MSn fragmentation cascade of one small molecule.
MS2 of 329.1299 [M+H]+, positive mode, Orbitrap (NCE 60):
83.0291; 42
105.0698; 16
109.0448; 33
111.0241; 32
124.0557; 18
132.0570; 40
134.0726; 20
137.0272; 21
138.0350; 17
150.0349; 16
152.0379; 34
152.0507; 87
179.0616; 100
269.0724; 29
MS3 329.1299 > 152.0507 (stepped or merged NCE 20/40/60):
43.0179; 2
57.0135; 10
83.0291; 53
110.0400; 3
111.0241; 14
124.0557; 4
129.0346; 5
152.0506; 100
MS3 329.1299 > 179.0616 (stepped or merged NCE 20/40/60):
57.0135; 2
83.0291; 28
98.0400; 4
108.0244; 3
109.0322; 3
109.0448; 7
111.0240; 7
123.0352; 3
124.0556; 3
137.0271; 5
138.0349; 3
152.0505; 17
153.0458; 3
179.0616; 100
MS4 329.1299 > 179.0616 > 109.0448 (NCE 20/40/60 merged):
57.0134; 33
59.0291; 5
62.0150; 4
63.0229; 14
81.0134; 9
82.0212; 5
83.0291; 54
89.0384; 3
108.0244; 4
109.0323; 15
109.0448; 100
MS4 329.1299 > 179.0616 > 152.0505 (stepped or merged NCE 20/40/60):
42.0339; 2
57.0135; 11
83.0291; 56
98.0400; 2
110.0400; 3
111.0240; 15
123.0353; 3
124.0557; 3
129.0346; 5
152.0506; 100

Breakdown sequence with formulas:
C18H18FN2O3+ -(C9H10O2)-> C9H8FN2O+ -(CHN)-> C8H7FNO+
FORMULA	C18H17FN2O3
SMILES	COc1ccc(C2CN(c3nc4ccc(F)cc4o3)CCO2)cc1
